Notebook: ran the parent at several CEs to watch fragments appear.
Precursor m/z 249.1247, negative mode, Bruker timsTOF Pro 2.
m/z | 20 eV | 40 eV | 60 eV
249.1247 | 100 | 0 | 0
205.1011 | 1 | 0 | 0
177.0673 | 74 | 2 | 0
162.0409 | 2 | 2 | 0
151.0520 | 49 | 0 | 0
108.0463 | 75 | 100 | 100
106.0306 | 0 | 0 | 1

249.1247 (C13H17N2O3-) is most intense at low collision energy but is overtaken by 108.0463 (C6H6NO-) at high collision energy.
So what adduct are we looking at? [M-H]-. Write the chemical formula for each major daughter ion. 177.0673 C9H9N2O2-; 151.0520 C7H7N2O2-; 108.0463 C6H6NO-. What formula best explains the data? C13H18N2O3. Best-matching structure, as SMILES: Cc1cc(O)nc(C(=O)NC2CC(O)C2(C)C)c1.
